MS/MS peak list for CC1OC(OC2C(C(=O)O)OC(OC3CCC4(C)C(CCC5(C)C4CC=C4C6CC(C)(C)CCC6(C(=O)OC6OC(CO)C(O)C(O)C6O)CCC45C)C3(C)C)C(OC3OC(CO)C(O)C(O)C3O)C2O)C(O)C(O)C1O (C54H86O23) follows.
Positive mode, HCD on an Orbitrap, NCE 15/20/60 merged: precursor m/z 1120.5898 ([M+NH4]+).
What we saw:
strong (>30%): 191.1793 309.1183 439.3577
medium (5-30%): 129.0543 [C6H9O3+] 147.0650 [C6H11O4+] 247.1692 305.0871 323.0976
